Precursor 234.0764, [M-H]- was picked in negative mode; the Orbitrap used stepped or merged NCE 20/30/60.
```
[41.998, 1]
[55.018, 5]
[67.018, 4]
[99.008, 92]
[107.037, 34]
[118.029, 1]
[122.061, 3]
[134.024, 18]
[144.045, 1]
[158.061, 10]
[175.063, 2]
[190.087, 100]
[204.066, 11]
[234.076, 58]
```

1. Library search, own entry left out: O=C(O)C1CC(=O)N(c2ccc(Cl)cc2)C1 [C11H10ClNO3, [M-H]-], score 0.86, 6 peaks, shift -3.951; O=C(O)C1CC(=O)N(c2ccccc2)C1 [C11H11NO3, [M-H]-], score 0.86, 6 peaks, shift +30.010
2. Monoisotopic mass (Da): 235.0845
3. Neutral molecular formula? C12H13NO4
4. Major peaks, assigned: 204.066 C11H10NO3-; 190.087 C11H12NO2-; 158.061 C10H8NO-; 134.024 C7H4NO2-; 107.037 C6H5NO-; 99.008 C4H3O3-; 67.018 C4H3O-; 55.018 C3H3O-
5. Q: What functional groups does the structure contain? carboxylic acid; lactam; methoxy; benzene ring
6. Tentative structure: COc1ccccc1N1CC(C(=O)O)CC1=O
